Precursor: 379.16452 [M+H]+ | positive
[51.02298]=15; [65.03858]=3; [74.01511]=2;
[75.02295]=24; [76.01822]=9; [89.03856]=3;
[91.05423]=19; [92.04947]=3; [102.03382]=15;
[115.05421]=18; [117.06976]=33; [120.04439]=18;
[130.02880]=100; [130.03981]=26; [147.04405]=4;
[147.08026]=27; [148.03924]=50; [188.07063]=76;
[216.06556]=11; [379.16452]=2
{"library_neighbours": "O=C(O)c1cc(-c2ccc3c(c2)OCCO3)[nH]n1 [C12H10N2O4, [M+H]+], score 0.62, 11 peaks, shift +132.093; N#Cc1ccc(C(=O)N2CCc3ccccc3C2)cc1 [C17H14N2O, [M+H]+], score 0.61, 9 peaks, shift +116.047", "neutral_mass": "378.1580", "candidate_formulas": "C13H28ClFN2O7 (+0.9 ppm), C22H22N2O4 (-1.9 ppm), C14H27Cl2F3N4 (+2.0 ppm), C15H27FN4O2S2 (+3.4 ppm), C14H29ClF2N2O3S (+4.5 ppm); 46 CHNOPSFCl formulas within 5 ppm", "formula": "C22H22N2O4", "precursor_ion": "C22H23N2O4+", "fragments": "188.07063 C11H10NO2+; 148.03924 C8H6NO2+; 130.02880 C8H4NO+", "smiles": "CC(C)(C(=O)NCc1cccc2c1CCOC2)N1C(=O)c2ccccc2C1=O", "instrument": "Orbitrap ID-X, MSn scans merged into one pseudo-MS2", "collision_energy": "NCE 15/20/40/60 merged"}
